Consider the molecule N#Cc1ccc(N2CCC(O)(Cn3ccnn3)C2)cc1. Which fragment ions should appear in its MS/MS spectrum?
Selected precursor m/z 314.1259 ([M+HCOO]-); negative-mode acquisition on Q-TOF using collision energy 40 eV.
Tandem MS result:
INTENSE, over 30%:
185.0716, 102.0353, 68.0256
MODERATE, 5 to 30%:
157.0774, 130.0660, 143.0613
Collision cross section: 173.1
